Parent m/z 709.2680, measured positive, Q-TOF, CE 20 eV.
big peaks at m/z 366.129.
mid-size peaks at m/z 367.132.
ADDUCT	[2M+Na]+
NEUTRAL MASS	343.1395
FORMULA	C17H20F3NO3
